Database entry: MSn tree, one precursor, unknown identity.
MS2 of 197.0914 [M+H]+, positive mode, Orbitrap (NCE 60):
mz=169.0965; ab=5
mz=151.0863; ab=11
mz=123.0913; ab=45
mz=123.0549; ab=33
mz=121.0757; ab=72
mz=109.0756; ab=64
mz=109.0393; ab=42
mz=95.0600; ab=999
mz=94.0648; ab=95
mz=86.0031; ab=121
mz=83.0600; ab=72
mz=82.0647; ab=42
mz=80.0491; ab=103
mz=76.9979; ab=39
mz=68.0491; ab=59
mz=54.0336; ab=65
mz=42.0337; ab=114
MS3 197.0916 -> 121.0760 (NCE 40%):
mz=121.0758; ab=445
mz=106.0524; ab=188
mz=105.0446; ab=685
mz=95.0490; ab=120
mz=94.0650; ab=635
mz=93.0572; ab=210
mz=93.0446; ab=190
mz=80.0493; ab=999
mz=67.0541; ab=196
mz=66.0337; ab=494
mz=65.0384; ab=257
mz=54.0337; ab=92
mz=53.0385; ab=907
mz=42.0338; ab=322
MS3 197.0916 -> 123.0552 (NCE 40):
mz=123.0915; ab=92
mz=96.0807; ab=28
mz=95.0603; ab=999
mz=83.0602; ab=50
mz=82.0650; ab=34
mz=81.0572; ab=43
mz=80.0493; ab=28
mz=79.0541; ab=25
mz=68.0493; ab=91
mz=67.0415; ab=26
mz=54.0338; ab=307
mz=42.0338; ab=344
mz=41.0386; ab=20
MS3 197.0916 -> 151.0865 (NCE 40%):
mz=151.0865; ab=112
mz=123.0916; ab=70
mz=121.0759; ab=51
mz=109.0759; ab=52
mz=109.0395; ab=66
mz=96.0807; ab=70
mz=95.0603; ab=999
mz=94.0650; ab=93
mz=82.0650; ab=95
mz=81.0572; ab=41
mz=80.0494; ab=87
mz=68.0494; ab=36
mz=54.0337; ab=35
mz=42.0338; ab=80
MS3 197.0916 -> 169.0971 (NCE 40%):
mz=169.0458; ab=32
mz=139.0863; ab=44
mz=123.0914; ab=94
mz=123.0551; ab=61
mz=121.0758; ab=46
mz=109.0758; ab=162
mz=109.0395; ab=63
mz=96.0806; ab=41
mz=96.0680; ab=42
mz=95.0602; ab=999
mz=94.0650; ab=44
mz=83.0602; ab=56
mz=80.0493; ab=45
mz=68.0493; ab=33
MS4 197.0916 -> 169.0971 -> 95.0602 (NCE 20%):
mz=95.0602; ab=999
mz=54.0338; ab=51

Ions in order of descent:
C9H13N2O3+ -(C2H4O3)-> C7H9N2+
C9H13N2O3+ -(C3H6O2)-> C6H7N2O+
C9H13N2O3+ -(CH2O2)-> C8H11N2O+
C9H13N2O3+ -(CO)-> C8H13N2O2+ -(C3H6O2)-> C5H7N2+
Formula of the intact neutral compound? C9H12N2O3. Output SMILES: Cn1cc(C2CCOC2C(=O)O)cn1.
